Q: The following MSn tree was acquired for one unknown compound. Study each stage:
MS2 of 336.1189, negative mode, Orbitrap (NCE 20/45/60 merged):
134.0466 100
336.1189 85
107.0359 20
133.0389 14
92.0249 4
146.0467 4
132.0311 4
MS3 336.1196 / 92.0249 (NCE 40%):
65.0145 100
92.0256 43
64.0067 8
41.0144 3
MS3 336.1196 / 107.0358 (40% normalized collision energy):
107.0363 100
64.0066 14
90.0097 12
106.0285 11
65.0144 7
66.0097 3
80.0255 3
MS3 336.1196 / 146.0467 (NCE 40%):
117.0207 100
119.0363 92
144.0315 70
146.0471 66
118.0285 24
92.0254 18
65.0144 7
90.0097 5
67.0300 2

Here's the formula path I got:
C14H13F3N7-, minus C8H9F3N2 gives C6H4N5-
{"adduct": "[M-H]-", "formula": "C14H14F3N7", "smiles": "C1CCn2c(C(F)(F)F)nc(CNc3ncnc4nc[nH]c34)c2C1", "name": "N-{[3-(trifluoromethyl)-5H,6H,7H,8H-imidazo[1,5-a]pyridin-1-yl]methyl}-7H-purin-6-amine"}
